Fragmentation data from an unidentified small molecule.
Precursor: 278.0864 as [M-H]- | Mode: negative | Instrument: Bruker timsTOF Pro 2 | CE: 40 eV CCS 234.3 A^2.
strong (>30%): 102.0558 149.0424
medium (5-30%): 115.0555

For [M-H]- the neutral molecule weighs 278.0864 + 1.0073 = 279.0937.
Accurate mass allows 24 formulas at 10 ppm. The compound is C14H17NO3S (+2.7 ppm, 7 rings plus double bonds).
Annotated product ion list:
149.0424 C9H9S-, loss of C5H7NO3
115.0555 C9H7-, loss of C5H9NO3S
102.0558 C4H8NO2-, loss of C10H8OS
The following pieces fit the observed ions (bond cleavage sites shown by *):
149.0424 *C1SCCc2ccccc21
102.0558 *N(C)CCC(=O)O
Output: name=3-[1-(3,4-dihydro-1H-2-benzothiopyran-1-yl)-N-methylformamido]propanoic acid; formula=C14H17NO3S; smiles=CN(CCC(=O)O)C(=O)C1SCCc2ccccc21
